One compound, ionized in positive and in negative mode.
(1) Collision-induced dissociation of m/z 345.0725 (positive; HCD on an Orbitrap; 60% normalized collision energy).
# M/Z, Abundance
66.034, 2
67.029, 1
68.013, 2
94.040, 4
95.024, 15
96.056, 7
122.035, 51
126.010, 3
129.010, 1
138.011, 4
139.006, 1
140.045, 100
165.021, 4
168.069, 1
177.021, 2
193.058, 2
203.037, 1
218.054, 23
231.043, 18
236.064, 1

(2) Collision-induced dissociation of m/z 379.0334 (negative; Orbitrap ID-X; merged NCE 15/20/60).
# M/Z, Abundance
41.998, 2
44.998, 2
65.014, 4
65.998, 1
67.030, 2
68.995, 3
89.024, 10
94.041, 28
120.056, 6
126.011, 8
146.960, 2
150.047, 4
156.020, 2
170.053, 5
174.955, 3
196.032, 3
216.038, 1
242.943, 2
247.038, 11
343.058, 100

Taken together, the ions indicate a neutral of 344.0652 from 345.0725 as [M+H]+; 344.0640 from 379.0334 as [M+Cl]-.
Give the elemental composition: C14H12ClF3N4O. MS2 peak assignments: from the [M+H]+ precursor, 231.043 C11H8ClN4+, 218.054 C8H7F3N3O+, 122.035 C5H4N3O+, 96.056 C4H6N3+, 95.024 C4H3N2O+. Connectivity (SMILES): O=C(Nc1ccc(Cl)cc1)c1cnn2c1NCCC2C(F)(F)F.
